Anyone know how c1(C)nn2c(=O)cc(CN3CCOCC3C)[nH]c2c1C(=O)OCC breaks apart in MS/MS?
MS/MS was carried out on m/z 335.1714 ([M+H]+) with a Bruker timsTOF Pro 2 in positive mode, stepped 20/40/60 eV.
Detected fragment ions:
335.1716; 0.75
289.1300; 1.00
231.0882; 0.46
203.0922; 0.11
190.0615; 0.16
162.0664; 0.19
134.0711; 0.11
114.0917; 0.21 <C6H12NO+>
Ion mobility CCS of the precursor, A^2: 179.0
